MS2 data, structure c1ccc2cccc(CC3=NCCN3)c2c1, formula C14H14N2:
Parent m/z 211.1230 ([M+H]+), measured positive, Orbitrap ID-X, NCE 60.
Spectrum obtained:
44.049 35
115.054 14
141.069 100
